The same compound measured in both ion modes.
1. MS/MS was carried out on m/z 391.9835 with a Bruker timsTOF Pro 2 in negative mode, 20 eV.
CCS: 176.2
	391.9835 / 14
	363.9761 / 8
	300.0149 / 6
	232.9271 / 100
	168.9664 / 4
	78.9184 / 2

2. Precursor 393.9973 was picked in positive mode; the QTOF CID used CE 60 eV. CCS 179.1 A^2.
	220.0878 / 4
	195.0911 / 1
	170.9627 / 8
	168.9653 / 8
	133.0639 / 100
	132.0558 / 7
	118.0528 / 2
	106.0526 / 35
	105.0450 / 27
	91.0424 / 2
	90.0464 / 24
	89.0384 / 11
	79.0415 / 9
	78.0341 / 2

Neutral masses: 392.9908 from 391.9835 as [M-H]-; 392.9900 from 393.9973 as [M+H]+.
Formula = C14H12BrN5O2S
Fragments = from the [M+H]+ precursor, 168.9653 C7H6Br+; 90.0464 C7H6+; 89.0384 C7H5+
Name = 4-bromo-3-methyl-N-[2-(1H-1,2,3,4-tetrazol-1-yl)phenyl]benzene-1-sulfonamide
Smiles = Cc1cc(S(=O)(=O)Nc2ccccc2-n2cnnn2)ccc1Br
